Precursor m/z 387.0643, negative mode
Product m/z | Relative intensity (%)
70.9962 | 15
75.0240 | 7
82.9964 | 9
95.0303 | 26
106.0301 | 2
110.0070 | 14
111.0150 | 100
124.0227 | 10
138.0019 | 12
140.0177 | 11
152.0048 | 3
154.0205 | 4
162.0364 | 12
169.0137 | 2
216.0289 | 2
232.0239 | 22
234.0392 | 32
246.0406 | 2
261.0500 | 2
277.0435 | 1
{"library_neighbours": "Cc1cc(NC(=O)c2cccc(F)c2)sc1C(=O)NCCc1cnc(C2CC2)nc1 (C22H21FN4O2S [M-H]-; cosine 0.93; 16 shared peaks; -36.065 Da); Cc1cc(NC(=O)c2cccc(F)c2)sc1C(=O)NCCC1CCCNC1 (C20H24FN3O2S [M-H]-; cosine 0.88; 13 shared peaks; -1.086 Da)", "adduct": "[M-H]-", "formula": "C19H17FN2O2S2", "fragments": "234.0392 C12H9FNOS-; 111.0150 C5H5NS-; 95.0303 C6H4F-", "smiles": "Cc1cc(NC(=O)c2cccc(F)c2)sc1C(=O)NCCc1cccs1", "instrument": "Bruker timsTOF Pro 2", "collision_energy": "60 eV", "ccs": "198.0"}
